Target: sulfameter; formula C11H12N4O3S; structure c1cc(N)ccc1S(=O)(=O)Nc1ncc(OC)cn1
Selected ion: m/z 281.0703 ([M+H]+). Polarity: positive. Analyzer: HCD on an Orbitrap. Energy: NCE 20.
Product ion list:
| Peak m/z | Rel. Int. | ion |
| --- | --- | --- |
| 156.0115 | 100 | C6H6NO2S+ |
| 281.0708 | 66 | C11H13N4O3S+ |
| 126.0663 | 30 | C5H8N3O+ |
| 215.0932 | 30 |  |
| 206.0234 | 18 |  |
| 108.0445 | 17 |  |
| 92.0496 | 13 | C6H6N+ |
| 94.0652 | 11 | C6H8N+ |
